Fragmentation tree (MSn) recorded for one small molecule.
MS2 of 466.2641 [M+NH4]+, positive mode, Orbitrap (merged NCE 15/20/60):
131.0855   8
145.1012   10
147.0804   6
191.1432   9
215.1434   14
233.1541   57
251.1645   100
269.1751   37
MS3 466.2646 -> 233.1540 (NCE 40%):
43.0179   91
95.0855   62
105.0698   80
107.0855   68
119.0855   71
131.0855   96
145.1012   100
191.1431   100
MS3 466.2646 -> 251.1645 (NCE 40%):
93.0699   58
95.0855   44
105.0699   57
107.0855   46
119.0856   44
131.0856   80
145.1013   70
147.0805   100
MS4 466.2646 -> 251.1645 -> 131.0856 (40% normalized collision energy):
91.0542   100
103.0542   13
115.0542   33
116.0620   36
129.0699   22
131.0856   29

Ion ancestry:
C21H40NO10+ -(C6H19NO8)-> C15H21O2+
C21H40NO10+ -(C6H17NO7)-> C15H23O3+ -(C5H12O3)-> C10H11+
Question: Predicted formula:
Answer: C21H36O10
Question: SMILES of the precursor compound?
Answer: C(O)C1OC(OC(C)(C)C2CCC(O)(CO)C3CC(=O)C(C)(O)C3C2)C(O)C(O)C1O
Question: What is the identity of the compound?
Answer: Atractyloside A
